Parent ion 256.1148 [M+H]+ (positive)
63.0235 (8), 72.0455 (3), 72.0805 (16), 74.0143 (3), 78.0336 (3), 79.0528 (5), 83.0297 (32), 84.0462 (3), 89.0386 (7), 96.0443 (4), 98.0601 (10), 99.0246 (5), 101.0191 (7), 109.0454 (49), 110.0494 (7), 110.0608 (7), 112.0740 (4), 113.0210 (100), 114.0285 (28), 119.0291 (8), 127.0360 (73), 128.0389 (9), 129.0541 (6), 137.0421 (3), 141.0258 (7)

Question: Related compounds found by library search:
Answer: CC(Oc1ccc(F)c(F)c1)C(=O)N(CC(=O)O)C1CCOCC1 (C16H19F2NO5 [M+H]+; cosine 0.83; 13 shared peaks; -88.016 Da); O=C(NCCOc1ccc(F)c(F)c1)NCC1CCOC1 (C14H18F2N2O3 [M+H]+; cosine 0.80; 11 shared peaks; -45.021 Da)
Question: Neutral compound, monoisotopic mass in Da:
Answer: 255.1071
Question: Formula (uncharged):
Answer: C13H15F2NO2
Question: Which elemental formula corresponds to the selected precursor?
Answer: C13H16F2NO2+
Question: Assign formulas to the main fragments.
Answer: 127.0360 C7H5F2+, 113.0210 C6H3F2+, 83.0297 C5H4F+
Question: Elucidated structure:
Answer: c1(OC(C)C(=O)NCC2CC2)ccc(F)c(F)c1
Question: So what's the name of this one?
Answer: N-(cyclopropylmethyl)-2-(3,4-difluorophenoxy)propanamide
Question: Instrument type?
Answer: Bruker timsTOF Pro 2
Question: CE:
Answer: 60 eV
Question: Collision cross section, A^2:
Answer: 157.3
